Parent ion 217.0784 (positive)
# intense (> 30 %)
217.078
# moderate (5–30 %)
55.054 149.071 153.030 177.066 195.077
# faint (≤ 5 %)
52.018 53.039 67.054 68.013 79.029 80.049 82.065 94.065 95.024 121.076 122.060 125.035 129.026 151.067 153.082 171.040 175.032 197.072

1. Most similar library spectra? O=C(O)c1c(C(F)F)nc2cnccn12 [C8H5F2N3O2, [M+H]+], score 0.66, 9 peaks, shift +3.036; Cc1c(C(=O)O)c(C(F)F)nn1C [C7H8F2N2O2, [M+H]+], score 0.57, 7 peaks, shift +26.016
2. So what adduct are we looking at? [M+H]+
3. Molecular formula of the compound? C9H10F2N2O2
4. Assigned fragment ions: 177.066 C9H9N2O2+, 149.071 C8H9N2O+, 55.054 C4H7+
5. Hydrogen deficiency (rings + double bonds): 5
6. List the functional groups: carboxylic acid, imidazole
7. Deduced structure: O=C(O)c1c(C(F)F)nc2n1CCCC2
8. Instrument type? Orbitrap ID-X
9. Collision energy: NCE 20/45/60 merged
